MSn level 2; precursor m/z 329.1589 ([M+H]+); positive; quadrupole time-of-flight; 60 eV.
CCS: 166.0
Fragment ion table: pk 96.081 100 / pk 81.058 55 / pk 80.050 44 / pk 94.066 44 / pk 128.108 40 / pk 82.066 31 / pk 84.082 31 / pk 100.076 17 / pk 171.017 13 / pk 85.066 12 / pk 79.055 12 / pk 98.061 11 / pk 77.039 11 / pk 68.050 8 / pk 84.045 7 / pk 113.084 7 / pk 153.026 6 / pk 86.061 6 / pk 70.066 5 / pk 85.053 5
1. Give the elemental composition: C15H19F3N4O
2. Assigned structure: COC1CC(CN(C)c2nc(C(F)(F)F)ccc2C#N)N(C)C1
